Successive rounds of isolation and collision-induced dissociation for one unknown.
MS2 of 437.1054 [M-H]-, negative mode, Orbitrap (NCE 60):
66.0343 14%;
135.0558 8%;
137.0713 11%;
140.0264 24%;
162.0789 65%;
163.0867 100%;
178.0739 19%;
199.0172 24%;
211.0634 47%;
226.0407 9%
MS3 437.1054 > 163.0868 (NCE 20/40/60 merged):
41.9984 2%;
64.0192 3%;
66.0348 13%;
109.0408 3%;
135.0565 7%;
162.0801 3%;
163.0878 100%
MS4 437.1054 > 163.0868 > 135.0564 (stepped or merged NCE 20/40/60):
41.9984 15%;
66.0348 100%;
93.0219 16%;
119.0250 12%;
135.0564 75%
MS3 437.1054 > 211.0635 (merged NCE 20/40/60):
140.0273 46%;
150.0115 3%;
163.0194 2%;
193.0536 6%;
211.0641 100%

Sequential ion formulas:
C19H22ClN4O4S- -(C10H11ClN2O3S)-> C9H11N2O- -(C2H4)-> C7H7N2O-
C19H22ClN4O4S- -(C9H10N2O3S)-> C10H12ClN2O-
{"formula": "C19H23ClN4O4S", "name": "N-(5-CHLORO-2-METHYLPHENYL)-2-[N-METHYL5-(PYRROLIDINE-1-CARBONYL)-1H-PYRROLE-3-SULFONAMIDO]ACETAMIDE", "smiles": "C(=O)(CN(C)S(=O)(=O)c1c[nH]c(C(=O)N2CCCC2)c1)Nc1cc(Cl)ccc1C"}
